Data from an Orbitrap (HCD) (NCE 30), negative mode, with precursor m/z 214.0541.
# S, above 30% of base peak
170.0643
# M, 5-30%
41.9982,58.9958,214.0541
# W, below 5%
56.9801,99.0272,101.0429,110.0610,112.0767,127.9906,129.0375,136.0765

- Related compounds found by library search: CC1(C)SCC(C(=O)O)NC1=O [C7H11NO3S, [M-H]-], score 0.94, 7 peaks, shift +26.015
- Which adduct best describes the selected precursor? [M-H]-
- Which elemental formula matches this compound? C9H13NO3S
- Which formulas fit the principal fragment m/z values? 170.0643 C8H12NOS-, 136.0765 C8H10NO-, 99.0272 C5H7S-, 58.9958 C2H3S-, 41.9982 CNO-
- Which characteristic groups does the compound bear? carboxylic acid, lactam, thioether
- Annotation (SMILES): O=C(O)C1CSC2(CCCC2)C(=O)N1
- Putative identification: (8S)-10-OXO-6-THIA-9-AZASPIRO[4.5]DECANE-8-CARBOXYLIC ACID
